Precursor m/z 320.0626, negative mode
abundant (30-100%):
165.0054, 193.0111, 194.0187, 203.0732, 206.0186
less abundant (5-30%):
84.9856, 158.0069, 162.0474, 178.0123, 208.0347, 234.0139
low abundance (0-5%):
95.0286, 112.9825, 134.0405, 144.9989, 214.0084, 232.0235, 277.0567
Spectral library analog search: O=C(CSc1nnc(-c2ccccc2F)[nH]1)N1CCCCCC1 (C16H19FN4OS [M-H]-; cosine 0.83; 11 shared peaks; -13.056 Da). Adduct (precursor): [M-H]-. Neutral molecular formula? C13H12FN5O2S. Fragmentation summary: 234.0139 C10H5FN3OS-, 208.0347 C9H7FN3S-, 206.0186 C9H5FN3S-, 194.0187 C8H5FN3S-, 162.0474 C8H5FN3-. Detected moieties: amide; imide; urea; thioether; benzene ring; aryl fluoride. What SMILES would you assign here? O=C(CSc1nnc(-c2ccccc2F)[nH]1)N1CCNC1=O. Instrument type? Bruker timsTOF Pro 2. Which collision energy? 40 eV. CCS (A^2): 172.3.
